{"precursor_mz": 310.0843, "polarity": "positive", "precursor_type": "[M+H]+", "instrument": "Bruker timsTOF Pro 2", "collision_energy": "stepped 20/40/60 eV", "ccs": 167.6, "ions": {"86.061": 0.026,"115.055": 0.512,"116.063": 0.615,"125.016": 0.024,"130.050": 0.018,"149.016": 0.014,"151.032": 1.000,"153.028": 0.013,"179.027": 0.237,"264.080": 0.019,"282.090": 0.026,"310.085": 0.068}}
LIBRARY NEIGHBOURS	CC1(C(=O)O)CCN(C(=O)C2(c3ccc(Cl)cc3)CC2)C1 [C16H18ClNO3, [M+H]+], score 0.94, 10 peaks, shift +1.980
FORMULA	C15H16ClNO4
FRAGMENTS	179.027 C10H8ClO+, 151.032 C9H8Cl+, 116.063 C9H8+, 115.055 C9H7+
DIAGNOSTIC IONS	125.016 = chlorobenzyl
RDBE	8
SMILES	O=C(O)C1CN(C(=O)C2(c3ccc(Cl)cc3)CC2)CCO1
NAME	4-[1-(4-chlorophenyl)cyclopropanecarbonyl]morpholine-2-carboxylic acid
